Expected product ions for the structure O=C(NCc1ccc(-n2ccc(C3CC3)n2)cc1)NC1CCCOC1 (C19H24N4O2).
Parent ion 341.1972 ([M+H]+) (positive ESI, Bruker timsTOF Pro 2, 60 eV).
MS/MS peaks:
(130.066 100),(157.078 72),(169.084 72),(197.108 64),(170.092 51),(128.060 40),(183.091 36)
Collision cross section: 179.1
